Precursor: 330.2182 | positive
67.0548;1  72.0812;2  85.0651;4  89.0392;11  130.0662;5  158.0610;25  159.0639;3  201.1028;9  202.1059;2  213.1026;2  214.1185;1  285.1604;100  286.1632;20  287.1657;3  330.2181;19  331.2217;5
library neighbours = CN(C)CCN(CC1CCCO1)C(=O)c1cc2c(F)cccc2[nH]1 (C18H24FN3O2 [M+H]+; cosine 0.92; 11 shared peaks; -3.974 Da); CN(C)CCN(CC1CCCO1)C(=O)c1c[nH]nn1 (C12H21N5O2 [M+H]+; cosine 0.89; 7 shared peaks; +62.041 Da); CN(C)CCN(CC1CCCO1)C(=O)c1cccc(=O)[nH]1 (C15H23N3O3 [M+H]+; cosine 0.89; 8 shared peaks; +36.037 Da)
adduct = [M+H]+
candidate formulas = C19H27N3O2 (+1.8 ppm), C18H32ClNO2 (-3.7 ppm), C14H27F4N3O (+5.8 ppm), C15H23N9 (+10.0 ppm); 20 CHNOPSFCl formulas within 10 ppm
formula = C19H27N3O2
fragments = 285.1604 C17H21N2O2+, 201.1028 C12H13N2O+, 158.0610 C10H8NO+
smiles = CN(C)CCN(CC1CCCO1)C(=O)c1cc2ccccc2n1C
instrument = Bruker timsTOF Pro 2
collision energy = 20/40/60 eV combined
ccs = 182.2
